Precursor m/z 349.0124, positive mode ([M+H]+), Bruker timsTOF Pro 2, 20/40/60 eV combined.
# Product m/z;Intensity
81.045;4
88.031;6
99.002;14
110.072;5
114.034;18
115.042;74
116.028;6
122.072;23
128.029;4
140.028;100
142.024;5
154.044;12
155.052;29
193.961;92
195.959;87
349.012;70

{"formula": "C14H13BrN4S", "groups": "nitrile; thioether; benzene ring; aryl bromide", "smiles": "C=CCn1c(C)nnc1SCc1ccc(C#N)cc1Br"}
